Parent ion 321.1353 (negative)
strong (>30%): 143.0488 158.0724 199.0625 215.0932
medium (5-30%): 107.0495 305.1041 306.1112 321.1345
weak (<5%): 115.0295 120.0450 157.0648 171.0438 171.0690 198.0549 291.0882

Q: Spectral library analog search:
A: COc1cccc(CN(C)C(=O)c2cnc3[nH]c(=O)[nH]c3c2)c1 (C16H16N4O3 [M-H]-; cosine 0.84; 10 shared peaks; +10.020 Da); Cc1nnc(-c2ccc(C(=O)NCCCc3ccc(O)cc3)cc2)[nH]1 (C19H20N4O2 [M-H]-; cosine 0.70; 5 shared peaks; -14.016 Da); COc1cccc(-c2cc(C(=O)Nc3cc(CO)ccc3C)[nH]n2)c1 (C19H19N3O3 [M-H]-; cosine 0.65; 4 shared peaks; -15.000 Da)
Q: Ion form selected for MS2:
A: [M-H]-
Q: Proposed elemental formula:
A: C18H18N4O2
Q: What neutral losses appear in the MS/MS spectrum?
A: CH3 (a methyl radical) to 306.1112
Q: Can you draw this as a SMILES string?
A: COc1cccc(CN(C)C(=O)c2ccc(-c3ncn[nH]3)cc2)c1
Q: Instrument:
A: Bruker timsTOF Pro 2
Q: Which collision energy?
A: 40 eV
Q: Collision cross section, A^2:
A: 192.8
